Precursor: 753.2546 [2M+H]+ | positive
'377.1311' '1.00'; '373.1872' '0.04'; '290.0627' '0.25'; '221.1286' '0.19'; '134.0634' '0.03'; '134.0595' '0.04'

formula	C19H18F2N2O4
precursor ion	C38H37F4N4O8+
smiles	Cc1c(NC(=O)c2c(O)cc(F)cc2F)cccc1C(=O)N1CCOCC1
instrument	Bruker timsTOF Pro 2
collision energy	stepped 20/40/60 eV
ccs	270.7
